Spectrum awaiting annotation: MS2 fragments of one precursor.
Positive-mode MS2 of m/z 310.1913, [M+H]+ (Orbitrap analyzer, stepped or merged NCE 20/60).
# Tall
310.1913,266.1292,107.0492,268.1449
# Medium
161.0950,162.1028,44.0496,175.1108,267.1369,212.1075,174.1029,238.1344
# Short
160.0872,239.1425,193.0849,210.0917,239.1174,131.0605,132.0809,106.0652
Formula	C19H23N3O
Groups	aniline nitrogen; guanidine; benzene ring
Smiles	CC(C)Oc1ccc(Cc2ccc(NC3=NCCN3)cc2)cc1
